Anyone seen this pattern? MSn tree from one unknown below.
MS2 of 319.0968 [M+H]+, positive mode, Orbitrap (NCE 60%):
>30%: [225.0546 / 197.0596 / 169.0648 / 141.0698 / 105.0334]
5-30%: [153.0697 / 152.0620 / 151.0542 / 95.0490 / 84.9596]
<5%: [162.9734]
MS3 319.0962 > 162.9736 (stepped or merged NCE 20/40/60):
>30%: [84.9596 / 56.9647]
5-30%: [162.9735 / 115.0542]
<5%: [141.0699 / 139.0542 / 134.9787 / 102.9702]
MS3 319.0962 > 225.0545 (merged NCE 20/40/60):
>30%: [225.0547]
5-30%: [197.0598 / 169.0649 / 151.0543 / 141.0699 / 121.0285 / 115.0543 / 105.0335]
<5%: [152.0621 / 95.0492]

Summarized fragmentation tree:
C20H15O4+ -(C6H6O)-> C14H9O3+
Composition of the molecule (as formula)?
C20H14O4
To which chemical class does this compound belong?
Benzofuranones
Deduced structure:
O=C1OC(c2ccc(O)cc2)(c2ccc(O)cc2)c2ccccc21
What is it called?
phenolphthalein
